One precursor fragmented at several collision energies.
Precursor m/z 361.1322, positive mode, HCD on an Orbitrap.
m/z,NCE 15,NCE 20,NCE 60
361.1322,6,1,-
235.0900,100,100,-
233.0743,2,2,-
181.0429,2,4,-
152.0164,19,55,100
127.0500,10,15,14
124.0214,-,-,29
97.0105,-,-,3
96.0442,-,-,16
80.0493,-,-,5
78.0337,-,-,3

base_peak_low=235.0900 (C12H15N2OS+); base_peak_high=152.0164 (C7H6NOS+)
1. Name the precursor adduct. [M+H]+
2. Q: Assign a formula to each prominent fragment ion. 235.0900 C12H15N2OS+, 152.0164 C7H6NOS+, 127.0500 C5H7N2O2+, 124.0214 C6H6NS+, 96.0442 C5H6NO+
3. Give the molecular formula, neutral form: C17H20N4O3S
4. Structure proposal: c1cnc(SC)c(C(=O)N2CCC(Oc3ncc(OC)cn3)CC2)c1
